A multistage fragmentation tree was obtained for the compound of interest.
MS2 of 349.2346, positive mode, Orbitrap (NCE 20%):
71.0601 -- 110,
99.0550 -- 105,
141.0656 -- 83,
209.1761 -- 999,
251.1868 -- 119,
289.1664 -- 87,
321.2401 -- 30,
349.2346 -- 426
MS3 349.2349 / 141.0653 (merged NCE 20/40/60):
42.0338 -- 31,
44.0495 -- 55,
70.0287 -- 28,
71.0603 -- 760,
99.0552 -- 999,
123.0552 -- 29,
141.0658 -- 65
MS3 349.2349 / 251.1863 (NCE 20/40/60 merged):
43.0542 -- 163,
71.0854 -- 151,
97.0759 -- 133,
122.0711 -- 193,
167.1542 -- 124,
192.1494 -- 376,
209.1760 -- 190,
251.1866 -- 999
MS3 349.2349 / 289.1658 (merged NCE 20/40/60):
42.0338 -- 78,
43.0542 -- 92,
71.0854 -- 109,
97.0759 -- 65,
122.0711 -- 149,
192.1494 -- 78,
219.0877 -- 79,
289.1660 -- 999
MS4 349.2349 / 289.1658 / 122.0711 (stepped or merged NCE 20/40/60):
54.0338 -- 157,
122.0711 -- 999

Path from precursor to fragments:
C17H29N6O2+, minus C11H20N4 gives C6H9N2O2+
C17H29N6O2+, minus C4H6N2O gives C13H23N4O+
C17H29N6O2+, minus C2H8N2 gives C15H21N4O2+, minus C9H13NO2 gives C6H8N3+
Which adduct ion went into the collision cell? [M+H]+
Assigned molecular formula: C17H28N6O2
Structure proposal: CCCCCn1nc(C)c(C=NNC(=O)CC2NCCNC2=O)c1C
